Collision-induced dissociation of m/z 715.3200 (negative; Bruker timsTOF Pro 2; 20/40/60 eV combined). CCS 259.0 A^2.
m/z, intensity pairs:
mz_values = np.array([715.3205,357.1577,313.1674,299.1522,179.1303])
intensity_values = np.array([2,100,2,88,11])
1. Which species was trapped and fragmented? [2M-H]-
2. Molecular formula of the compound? C18H22N4O4
3. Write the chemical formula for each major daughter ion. 299.1522 C16H19N4O2-; 179.1303 C9H15N4-
4. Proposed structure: CCc1nc(C2CCN(C(=O)c3ccc(OCC(=O)O)cc3)CC2)n[nH]1
